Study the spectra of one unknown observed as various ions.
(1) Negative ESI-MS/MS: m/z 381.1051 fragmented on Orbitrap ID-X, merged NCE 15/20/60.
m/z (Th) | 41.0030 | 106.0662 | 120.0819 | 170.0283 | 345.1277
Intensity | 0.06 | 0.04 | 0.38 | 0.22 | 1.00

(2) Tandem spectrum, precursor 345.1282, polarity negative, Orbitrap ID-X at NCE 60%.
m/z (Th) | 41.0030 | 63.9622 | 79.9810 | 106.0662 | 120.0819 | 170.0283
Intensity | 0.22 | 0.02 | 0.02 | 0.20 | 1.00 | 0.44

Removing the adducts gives 346.1357 from 381.1051 as [M+Cl]-, 346.1355 from 345.1282 as [M-H]-.
- Empirical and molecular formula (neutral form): C18H22N2O3S
- Fragment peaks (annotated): from the [M-H]- precursor, 170.0283 C7H8NO2S-, 120.0819 C8H10N-, 106.0662 C7H8N-, 41.0030 C2HO-
- Any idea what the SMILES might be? Cc1ccc(S(=O)(=O)NCCC(=O)Nc2c(C)cccc2C)cc1
